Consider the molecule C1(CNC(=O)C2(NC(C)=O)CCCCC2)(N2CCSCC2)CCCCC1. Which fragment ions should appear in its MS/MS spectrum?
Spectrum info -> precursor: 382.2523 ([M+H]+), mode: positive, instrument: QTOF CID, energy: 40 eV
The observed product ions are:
140.1075:100 98.0968:64 95.0859:32 104.0530:21 112.1124:16 168.1024:12
